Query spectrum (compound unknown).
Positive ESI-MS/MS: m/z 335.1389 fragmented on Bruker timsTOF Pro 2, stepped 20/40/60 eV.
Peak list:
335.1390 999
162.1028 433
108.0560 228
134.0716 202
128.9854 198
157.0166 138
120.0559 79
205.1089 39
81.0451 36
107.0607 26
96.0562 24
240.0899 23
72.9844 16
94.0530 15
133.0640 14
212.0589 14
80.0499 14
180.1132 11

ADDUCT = [M+H]+
FORMULA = C15H19ClN6O
SMILES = CCn1ncc(Cl)c1C(=O)NC1CCCN(c2cccnn2)C1
NAME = 4-chloro-1-ethyl-N-[1-(pyridazin-3-yl)piperidin-3-yl]-1H-pyrazole-5-carboxamide
